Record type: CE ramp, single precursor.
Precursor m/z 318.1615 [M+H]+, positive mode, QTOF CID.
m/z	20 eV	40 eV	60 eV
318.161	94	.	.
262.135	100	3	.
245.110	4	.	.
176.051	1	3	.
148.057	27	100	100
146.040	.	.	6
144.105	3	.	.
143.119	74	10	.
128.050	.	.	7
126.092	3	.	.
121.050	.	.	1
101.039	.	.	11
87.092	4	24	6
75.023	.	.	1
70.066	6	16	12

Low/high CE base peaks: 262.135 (C14H17FN3O+) / 148.057 (C9H7FN+).
{"fragments": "262.135 C14H17FN3O+, 148.057 C9H7FN+, 143.119 C7H15N2O+, 101.039 C8H5+, 87.092 C4H11N2+, 70.066 C4H8N+", "formula": "C17H20FN3O2", "smiles": "CCC(=O)N1CCC(NC(=O)Cc2c[nH]c3ccc(F)cc23)C1"}
